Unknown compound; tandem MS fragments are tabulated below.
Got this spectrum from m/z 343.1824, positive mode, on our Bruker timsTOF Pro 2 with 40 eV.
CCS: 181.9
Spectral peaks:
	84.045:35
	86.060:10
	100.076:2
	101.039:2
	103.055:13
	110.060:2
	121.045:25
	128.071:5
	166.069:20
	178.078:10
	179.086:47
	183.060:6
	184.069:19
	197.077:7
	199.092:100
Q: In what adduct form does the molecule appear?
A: [M+H]+
Q: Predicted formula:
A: C20H23FN2O2
Q: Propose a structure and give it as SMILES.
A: O=C(CC1CNCCO1)NC(Cc1ccccc1)c1ccccc1F
